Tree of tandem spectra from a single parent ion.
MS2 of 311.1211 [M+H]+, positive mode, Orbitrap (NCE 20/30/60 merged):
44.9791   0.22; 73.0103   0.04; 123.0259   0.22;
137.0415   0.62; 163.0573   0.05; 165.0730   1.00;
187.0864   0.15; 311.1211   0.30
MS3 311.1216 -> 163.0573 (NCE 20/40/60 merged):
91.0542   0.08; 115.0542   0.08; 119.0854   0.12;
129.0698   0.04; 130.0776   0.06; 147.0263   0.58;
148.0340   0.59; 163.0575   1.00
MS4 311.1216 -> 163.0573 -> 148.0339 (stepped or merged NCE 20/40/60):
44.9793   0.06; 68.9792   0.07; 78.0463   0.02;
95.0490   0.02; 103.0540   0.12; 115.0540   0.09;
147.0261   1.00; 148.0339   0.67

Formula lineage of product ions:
C18H19N2OS+ -(C8H8N2O)-> C10H11S+ -(CH3)-> C9H8S+
{"formula": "C18H18N2OS", "smiles": "Cc1ccc(SCCCn2cnc3ccccc3c2=O)cc1", "name": "3-{3-[(4-methylphenyl)sulfanyl]propyl}-4(3H)-quinazolinone"}
